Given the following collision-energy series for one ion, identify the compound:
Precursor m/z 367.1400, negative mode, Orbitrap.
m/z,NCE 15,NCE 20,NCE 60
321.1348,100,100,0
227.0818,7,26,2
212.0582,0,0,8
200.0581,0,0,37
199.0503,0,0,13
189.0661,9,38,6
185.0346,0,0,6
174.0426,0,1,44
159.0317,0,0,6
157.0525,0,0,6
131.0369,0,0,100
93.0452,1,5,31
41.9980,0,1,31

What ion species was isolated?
[M+HCOO]-
Which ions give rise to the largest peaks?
321.1348 C18H17N4O2-; 227.0818 C13H11N2O2-; 200.0581 C11H8N2O2-; 199.0503 C11H7N2O2-; 189.0661 C10H9N2O2-; 174.0426 C9H6N2O2-; 93.0452 C5H5N2-; 41.9980 CNO-
Which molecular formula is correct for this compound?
C18H18N4O2
Structural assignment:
COc1ccc2cc(C(=O)NC3CN(c4ccccn4)C3)[nH]c2c1
Name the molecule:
6-methoxy-N-[1-(pyridin-2-yl)azetidin-3-yl]-1H-indole-2-carboxamide
